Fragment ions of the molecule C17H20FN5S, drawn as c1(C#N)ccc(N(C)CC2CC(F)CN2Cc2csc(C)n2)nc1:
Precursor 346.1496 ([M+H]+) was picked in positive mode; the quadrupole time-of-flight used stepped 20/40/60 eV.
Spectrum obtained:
s, over 30%: 112.0222 [C5H6NS+],213.0864 [C10H14FN2S+],346.1509 [C17H21FN5S+] | m, 5 to 30%: 70.9959,146.0719 [C8H8N3+],193.0801 [C10H13N2S+],198.1031 [C12H12N3+],326.1441 [C17H20N5S+]
Collision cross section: 177.7
